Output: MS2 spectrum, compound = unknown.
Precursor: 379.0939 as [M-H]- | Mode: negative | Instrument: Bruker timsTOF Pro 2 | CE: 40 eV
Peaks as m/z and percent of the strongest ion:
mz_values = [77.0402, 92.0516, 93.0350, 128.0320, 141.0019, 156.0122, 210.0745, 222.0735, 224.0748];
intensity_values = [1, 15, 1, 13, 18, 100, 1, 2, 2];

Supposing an [M-H]- ion, M works out to 379.0939 + 1.0073 = 380.1012 Da.
There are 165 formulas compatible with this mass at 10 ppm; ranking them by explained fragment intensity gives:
C16H12F4N6O +0.8 ppm, 100%
C13H16N8O4S -0.9 ppm, 100%
C18H16ClF3N4 -1.0 ppm, 100%
C18H18F2N2O3S +1.5 ppm, 100%
C18H18F2N2O3S and C16H12F4N6O tie on the fragments. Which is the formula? C18H18F2N2O3S (+1.5 ppm, RDBE 10).
Fragment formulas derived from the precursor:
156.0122 C6H6NO2S-, loss of C12H11F2NO
141.0019 C6H5O2S-, loss of C12H12F2N2O
128.0320 C6H4F2N-, loss of C12H13NO3S
These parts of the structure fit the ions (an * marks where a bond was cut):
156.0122 *N(*)S(=O)(=O)c1ccccc1
141.0019 *S(=O)(=O)c1ccccc1
128.0320 *Nc1ccc(F)c(F)c1
Formula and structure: C18H18F2N2O3S; O=C(Nc1ccc(F)c(F)c1)C1CCN(S(=O)(=O)c2ccccc2)CC1
